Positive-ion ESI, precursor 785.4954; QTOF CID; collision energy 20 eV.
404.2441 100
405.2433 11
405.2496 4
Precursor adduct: [2M+Na]+. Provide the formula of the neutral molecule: C22H31N5O.
